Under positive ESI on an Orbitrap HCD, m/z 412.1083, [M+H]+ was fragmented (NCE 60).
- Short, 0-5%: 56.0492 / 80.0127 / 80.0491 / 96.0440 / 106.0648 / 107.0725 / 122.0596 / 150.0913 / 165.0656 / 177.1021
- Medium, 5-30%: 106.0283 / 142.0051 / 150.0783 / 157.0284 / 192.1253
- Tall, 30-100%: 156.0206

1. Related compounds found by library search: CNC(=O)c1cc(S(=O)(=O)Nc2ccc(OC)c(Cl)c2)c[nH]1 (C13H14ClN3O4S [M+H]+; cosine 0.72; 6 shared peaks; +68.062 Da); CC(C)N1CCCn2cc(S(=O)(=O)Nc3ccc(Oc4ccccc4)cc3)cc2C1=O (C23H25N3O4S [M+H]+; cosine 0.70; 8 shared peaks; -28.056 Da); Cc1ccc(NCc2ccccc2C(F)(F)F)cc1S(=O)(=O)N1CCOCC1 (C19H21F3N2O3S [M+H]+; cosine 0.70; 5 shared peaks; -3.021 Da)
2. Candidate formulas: C12H22F4N3O4PS (+1.3 ppm), C18H22ClN3O4S (-2.3 ppm), C18H20Cl2FN5O (-4.5 ppm); 101 CHNOPSFCl formulas within 5 ppm
3. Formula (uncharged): C18H22ClN3O4S
4. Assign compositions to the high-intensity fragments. 156.0206 C7H7ClNO+, 142.0051 C6H5ClNO+, 106.0283 C6H4NO+
5. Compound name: N-(3-CHLORO-4-METHOXYPHENYL)-1-OXO-2-(PROPAN-2-YL)-1H,2H,3H,4H,5H-PYRROLO[1,2-A][1,4]DIAZEPINE-8-SULFONAMIDE
6. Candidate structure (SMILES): COc1ccc(NS(=O)(=O)c2cc3n(c2)CCCN(C(C)C)C3=O)cc1Cl
